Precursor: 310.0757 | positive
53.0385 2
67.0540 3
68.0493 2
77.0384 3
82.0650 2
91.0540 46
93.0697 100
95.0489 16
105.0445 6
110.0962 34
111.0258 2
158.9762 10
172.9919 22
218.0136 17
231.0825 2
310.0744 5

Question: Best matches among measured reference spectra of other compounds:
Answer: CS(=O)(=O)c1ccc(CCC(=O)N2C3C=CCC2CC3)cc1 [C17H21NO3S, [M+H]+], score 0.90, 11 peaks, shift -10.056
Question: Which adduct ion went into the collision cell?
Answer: [M+H]+
Question: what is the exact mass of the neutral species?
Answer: 309.0687
Question: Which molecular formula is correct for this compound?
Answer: C16H17Cl2NO
Question: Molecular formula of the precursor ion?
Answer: C16H18Cl2NO+
Question: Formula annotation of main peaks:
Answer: 218.0136 C9H10Cl2NO+; 172.9919 C8H7Cl2+; 158.9762 C7H5Cl2+; 110.0962 C7H12N+; 95.0489 C6H7O+; 93.0697 C7H9+; 91.0540 C7H7+; 77.0384 C6H5+
Question: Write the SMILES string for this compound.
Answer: O=C(CCc1ccc(Cl)cc1Cl)N1C2C=CCC1CC2
Question: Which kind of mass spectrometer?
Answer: Orbitrap ID-X
Question: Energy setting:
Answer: NCE 45
